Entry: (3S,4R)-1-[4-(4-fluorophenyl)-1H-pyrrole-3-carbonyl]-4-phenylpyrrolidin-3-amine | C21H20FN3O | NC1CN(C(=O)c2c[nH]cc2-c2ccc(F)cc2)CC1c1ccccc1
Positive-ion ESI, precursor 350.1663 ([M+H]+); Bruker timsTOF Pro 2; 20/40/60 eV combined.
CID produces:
**INTENSE (30-100%)** 188.052 [C11H7FNO+]	163.124
**MODERATE (5-30%)** 350.167 [C21H21FN3O+]	160.057 [C10H7FN+]	146.097	133.046	129.071
**FAINT (0-5%)** 128.062	117.071
